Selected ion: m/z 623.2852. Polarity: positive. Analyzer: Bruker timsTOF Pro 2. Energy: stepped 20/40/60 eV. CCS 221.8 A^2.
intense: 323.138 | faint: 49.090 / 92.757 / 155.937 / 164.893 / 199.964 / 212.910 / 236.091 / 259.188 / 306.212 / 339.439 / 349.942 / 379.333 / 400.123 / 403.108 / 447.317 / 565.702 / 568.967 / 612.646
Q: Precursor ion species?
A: [2M+Na]+
Q: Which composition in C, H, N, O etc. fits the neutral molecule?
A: C17H20N2O3
